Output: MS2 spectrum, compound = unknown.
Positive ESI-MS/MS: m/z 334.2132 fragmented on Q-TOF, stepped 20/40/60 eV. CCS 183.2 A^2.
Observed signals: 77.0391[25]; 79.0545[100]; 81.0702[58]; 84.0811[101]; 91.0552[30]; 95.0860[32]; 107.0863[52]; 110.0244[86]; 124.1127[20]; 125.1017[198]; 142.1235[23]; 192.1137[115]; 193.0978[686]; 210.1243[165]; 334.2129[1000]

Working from [M+H]+: M = 334.2132 - 1.0073 = 333.2059 Da.
Neutral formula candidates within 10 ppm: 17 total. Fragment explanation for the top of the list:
C18H27N3O3 +2.0 ppm, 88%
C13H28ClN7O +4.6 ppm, 78%
C12H28N7O2P +5.1 ppm, 88%
C11H24FN9O2 +6.7 ppm, 41%
Tied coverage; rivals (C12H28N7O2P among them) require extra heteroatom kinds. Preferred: C18H27N3O3, +2.0 ppm, RDBE 7.
Going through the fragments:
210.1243 C10H16N3O2+, loss of C8H12O
193.0978 C10H13N2O2+, loss of C8H15NO
192.1137 C10H14N3O+, loss of C8H14O2
107.0863 C8H11+, loss of C10H17N3O3
95.0860 C7H11+, loss of C11H17N3O3
84.0811 C5H10N+, loss of C13H18N2O3
81.0702 C6H9+, loss of C12H19N3O3
79.0545 C6H7+, loss of C12H21N3O3
Hence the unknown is c1(=O)[nH]c(C(C)(C)C)nc(C)c1C(=O)NC1CCCC2OCCC12, corresponding to C18H27N3O3.
